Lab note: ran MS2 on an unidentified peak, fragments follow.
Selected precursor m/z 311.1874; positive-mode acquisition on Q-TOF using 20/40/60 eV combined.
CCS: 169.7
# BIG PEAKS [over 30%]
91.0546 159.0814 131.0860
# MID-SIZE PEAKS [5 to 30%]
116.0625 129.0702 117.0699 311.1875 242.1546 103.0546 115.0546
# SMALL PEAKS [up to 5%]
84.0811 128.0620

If [M+H]+ is correct, the neutral compound is 311.1874 - 1.0073 = 310.1801 Da.
Note: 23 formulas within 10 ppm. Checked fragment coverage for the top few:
C15H23FN4O2 -1.2 ppm, 100%
C18H22N4O +2.5 ppm, 99%
C16H27N2O2P -2.9 ppm, 96%
C15H26N4OS -8.4 ppm, 96%
Coverage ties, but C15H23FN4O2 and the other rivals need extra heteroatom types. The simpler C18H22N4O is right (+2.5 ppm; RDBE 10).
Peak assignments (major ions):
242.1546 C16H20NO+, loss of C2H3N3
159.0814 C11H11O+, loss of C7H12N4
131.0860 C10H11+, loss of C8H12N4O
129.0702 C10H9+, loss of C8H14N4O
117.0699 C9H9+, loss of C9H14N4O
116.0625 C9H8+, loss of C9H15N4O
115.0546 C9H7+, loss of C9H16N4O
103.0546 C8H7+, loss of C10H16N4O
91.0546 C7H7+, loss of C11H16N4O; benzyl/tropylium
What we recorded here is 1-(1-benzylcyclopropanecarbonyl)-4-(1H-1,2,3-triazol-1-yl)piperidine, with formula C18H22N4O and SMILES O=C(N1CCC(n2ccnn2)CC1)C1(Cc2ccccc2)CC1.
